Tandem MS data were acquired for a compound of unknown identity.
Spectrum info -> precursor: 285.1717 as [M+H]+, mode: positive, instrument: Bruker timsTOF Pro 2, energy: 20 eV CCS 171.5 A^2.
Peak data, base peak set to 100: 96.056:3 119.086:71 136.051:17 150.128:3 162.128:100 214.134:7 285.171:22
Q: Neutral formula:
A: C16H20N4O
Q: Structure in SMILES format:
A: Cc1cc(C)cc(CN(C)CC(=O)Nc2cccnn2)c1
Q: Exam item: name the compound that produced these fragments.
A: 2-{[(3,5-dimethylphenyl)methyl](methyl)amino}-N-(pyridazin-3-yl)acetamide
